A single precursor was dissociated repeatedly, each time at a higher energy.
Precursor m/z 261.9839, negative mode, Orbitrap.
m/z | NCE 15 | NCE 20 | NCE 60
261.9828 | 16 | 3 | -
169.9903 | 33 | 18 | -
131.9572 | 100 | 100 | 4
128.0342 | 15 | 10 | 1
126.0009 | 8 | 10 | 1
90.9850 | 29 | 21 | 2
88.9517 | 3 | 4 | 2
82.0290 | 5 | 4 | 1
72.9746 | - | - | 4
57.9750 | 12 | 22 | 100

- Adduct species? [M-H]-
- Assign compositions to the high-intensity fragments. 169.9903 C6H4NO3S-, 131.9572 C3H2NOS2-, 128.0342 C5H6NO3-
- what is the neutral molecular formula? C8H9NO5S2
- Give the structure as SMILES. O=C(O)CCC(C(=O)O)N1C(=O)CSC1=S
